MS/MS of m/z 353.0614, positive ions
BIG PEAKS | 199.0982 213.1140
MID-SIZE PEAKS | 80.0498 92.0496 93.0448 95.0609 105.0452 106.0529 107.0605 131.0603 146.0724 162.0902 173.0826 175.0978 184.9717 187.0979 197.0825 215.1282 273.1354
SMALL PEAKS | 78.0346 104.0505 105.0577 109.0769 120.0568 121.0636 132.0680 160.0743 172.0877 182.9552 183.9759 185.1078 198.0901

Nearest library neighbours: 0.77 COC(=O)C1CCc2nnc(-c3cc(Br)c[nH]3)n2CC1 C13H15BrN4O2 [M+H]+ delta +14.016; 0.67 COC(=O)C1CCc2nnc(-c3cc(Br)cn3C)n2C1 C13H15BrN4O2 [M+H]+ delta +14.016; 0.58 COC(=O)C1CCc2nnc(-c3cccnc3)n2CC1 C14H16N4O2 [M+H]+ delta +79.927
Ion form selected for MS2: [M+H]+
Formula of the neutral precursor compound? C14H17BrN4O2
Write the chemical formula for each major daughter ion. 215.1282 C12H15N4+, 213.1140 C12H13N4+, 199.0982 C11H11N4+, 187.0979 C10H11N4+, 173.0826 C9H9N4+, 107.0605 C6H7N2+, 106.0529 C6H6N2+, 105.0452 C6H5N2+
What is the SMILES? COC(=O)C1CCc2nnc(-c3cc(Br)cn3C)n2CC1
Instrument: Bruker timsTOF Pro 2
Collision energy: 60 eV
Collision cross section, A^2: 175.5
